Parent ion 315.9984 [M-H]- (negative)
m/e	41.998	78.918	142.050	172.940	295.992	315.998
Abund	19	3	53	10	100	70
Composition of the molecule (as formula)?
C12H13BrFNO3
Are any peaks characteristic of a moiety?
78.918 = bromide, 41.998 = cyanate
SMILES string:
C1CC(CO)(NC(=O)c2ccc(Br)cc2F)CO1
Instrument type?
Orbitrap ID-X
Which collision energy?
NCE 20
